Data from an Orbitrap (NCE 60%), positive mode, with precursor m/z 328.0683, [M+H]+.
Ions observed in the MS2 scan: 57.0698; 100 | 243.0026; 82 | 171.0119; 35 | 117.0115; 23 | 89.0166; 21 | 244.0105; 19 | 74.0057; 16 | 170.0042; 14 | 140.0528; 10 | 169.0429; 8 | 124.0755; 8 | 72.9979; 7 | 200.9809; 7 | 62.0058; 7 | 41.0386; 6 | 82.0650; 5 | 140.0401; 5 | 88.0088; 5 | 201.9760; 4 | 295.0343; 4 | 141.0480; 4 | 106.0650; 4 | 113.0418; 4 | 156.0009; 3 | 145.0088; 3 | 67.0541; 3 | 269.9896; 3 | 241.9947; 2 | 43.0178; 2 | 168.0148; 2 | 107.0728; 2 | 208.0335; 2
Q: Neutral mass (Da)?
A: 327.0608
Q: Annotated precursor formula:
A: C14H16ClFN3OS+
Q: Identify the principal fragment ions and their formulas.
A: 244.0105 C9H8ClFN3S+, 140.0528 C7H10NS+, 57.0698 C4H9+
Q: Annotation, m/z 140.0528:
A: C7H10NS+
Q: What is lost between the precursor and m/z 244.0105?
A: C5H8O
Q: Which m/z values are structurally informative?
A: 57.0698 = butyl cation
Q: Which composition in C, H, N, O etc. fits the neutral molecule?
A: C14H15ClFN3OS
Q: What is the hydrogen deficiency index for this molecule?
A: 8
Q: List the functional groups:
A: ketone, aniline nitrogen, benzene ring, thiazole, aryl fluoride, aryl chloride
Q: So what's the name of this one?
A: 1-[4-amino-2-(3-chloro-4-fluoroanilino)-1,3-thiazol-5-yl]-2,2-dimethyl-1-propanone
Q: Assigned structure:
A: O=C(c1sc(Nc2ccc(F)c(Cl)c2)nc1N)C(C)(C)C
